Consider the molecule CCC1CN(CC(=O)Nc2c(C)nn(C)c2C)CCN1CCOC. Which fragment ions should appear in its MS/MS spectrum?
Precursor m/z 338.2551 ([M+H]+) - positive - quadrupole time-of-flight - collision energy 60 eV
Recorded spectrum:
[
mz:111.0922 ab:100
mz:156.1262 ab:16
mz:152.0823 ab:14
mz:97.0764 ab:12
mz:126.1157 ab:11
mz:138.1037 ab:10
mz:82.0654 ab:9
mz:125.1076 ab:9
mz:98.0967 ab:8
mz:124.0888 ab:7
mz:109.0762 ab:6
mz:83.0605 ab:5
mz:102.0915 ab:5
mz:70.0654 ab:4
mz:123.0923 ab:4
mz:84.0808 ab:4
]
Ion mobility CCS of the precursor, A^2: 185.0
